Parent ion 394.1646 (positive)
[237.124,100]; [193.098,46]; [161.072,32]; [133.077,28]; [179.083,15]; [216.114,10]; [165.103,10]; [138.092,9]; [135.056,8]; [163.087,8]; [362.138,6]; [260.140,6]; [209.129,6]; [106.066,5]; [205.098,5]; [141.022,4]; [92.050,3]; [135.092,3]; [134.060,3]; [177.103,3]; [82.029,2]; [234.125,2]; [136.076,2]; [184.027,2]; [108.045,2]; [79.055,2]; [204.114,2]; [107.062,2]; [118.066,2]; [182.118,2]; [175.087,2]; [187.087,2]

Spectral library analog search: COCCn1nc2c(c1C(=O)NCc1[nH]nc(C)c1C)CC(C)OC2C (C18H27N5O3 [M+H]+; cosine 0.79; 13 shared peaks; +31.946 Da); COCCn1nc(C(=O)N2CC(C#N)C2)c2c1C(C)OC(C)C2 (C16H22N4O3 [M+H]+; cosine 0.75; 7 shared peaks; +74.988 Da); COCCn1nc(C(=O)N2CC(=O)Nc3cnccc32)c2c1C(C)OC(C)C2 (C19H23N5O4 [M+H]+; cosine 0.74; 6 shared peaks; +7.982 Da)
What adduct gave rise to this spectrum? [M+H]+
Elemental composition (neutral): C18H24ClN5O3
Write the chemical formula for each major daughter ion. 237.124 C12H17N2O3+, 193.098 C10H13N2O2+, 133.077 C8H9N2+
Moieties: amide, methoxy, pyrazole, aryl chloride
Write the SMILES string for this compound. COCCn1nc2c(c1C(=O)N1CC(n3cc(Cl)cn3)C1)CC(C)OC2C
Which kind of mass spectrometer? Bruker timsTOF Pro 2
Energy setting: 40 eV
CCS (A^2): 195.9
